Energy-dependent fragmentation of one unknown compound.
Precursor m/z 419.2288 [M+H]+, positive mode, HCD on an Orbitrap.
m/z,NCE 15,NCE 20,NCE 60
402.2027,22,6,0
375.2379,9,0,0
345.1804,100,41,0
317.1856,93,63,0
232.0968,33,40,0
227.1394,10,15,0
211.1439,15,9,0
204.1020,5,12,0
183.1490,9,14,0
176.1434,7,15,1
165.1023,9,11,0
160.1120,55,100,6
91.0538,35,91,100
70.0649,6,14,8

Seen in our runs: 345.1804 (C19H25N2O4+) tops the low-energy scan, 91.0538 (C7H7+) tops the high-energy scan.
Propose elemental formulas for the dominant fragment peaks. 402.2027 C21H28N3O5+, 345.1804 C19H25N2O4+, 317.1856 C18H25N2O3+, 232.0968 C13H14NO3+, 227.1394 C11H19N2O3+, 211.1439 C11H19N2O2+, 204.1020 C12H14NO2+, 183.1490 C10H19N2O+
Chemical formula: C21H30N4O5
Translate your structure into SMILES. CC(C)CC(NC(=O)C1CCCN1C(=O)OCc1ccccc1)C(=O)NCC(N)=O
Molecule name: Z-Pro-leu-gly-NH2
